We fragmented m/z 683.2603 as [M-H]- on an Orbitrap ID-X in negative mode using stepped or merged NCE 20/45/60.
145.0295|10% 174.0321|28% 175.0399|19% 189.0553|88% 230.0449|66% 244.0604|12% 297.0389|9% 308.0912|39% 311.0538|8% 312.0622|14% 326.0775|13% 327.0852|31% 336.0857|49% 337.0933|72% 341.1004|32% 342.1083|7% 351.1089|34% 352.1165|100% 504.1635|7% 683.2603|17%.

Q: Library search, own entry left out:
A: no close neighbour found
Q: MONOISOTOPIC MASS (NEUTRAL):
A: 684.2683
Q: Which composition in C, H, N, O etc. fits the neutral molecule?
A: C38H40N2O10
Q: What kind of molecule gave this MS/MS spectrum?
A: Lignans, neolignans and related compounds > Aryltetralin lignans
Q: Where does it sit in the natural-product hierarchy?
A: Shikimates and Phenylpropanoids / Lignans
Q: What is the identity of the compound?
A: C38H40N2O10
Q: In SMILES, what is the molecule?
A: COc1cc(C2c3c(cc(OC)c(O)c3OC)C=C(C(=O)NCCc3ccc(O)cc3)C2C(=O)NCCc2ccc(O)cc2)cc(OC)c1O
Q: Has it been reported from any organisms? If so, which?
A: Monascus pilosus, Litsea hypophaea
